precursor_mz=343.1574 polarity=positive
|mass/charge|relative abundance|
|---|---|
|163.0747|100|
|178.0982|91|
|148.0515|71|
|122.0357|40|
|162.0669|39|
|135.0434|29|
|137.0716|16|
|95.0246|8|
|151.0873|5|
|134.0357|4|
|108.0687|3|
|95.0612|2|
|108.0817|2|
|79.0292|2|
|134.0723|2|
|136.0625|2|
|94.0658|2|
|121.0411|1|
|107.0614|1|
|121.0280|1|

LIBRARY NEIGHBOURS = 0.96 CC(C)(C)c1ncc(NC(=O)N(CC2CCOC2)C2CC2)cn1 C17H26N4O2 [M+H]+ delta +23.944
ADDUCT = [M+H]+
CANDIDATE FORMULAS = C13H22F4N4S (0.0 ppm), C12H27ClN4O3S (+2.6 ppm), C18H19FN4O2 (+2.7 ppm), C12H21F3N4O4 (-4.0 ppm), C13H26O10 (-7.2 ppm); 56 CHNOPSFCl formulas within 10 ppm
FORMULA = C18H19FN4O2
GROUPS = amide; benzene ring; pyrimidine; aryl fluoride
SMILES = CC(C)(C)c1ncc(NC(=O)C(=O)N2CCc3cccc(F)c32)cn1
INSTRUMENT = Bruker timsTOF Pro 2
COLLISION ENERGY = 60 eV
CCS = 188.7
